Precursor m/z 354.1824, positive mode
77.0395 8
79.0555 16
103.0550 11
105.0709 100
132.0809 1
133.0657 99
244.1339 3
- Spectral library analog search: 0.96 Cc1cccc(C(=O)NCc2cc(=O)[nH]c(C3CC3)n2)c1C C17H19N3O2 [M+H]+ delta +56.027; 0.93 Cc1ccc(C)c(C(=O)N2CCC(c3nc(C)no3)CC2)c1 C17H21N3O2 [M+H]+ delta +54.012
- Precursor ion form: [M+H]+
- Deduce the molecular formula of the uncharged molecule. C20H23N3O3
- Peak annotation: 133.0657 C9H9O+; 105.0709 C8H9+; 103.0550 C8H7+; 79.0555 C6H7+; 77.0395 C6H5+
- The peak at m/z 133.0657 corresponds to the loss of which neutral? C11H15N3O2
- Structure, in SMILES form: C(=O)(c1cc(C)cc(C)c1)N1CCCCC1C(=O)Nc1ncccc1O
- Which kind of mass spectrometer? Bruker timsTOF Pro 2
- CE: 60 eV
